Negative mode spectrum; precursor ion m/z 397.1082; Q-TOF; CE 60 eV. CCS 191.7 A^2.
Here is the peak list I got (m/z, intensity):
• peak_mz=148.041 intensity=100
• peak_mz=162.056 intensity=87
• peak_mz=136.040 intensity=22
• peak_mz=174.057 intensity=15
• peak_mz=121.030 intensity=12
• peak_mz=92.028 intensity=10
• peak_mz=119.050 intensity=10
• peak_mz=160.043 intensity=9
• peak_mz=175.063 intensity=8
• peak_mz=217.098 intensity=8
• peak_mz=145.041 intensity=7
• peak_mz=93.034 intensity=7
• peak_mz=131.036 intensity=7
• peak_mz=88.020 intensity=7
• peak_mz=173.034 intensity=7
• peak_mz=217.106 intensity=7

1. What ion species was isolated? [M-H]-
2. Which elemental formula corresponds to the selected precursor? C20H18ClN4O3-
3. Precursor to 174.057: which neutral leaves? C10H10ClN3O
4. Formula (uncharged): C20H19ClN4O3
5. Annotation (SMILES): O=C(c1cccc(O)c1)N1CCN(Cc2nnc(-c3ccccc3Cl)o2)CC1
